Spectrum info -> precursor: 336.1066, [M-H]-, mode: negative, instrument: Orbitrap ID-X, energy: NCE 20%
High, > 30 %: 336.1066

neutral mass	337.1136
formula	C20H19NO2S
